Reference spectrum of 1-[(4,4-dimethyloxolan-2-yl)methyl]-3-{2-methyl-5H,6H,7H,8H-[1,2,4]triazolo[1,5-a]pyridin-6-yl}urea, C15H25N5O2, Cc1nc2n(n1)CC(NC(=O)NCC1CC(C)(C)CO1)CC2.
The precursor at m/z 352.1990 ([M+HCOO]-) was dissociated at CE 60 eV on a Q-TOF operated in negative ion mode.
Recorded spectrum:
80.0499 9 C5H6N-
95.0487 52 C6H7O-
96.0562 32 C4H6N3-
110.0714 90 C5H8N3-
111.0249 2
126.0943 9 C7H12NO-
128.1086 7 C7H14NO-
151.0990 100 C7H11N4-
177.0763 9 C8H9N4O-
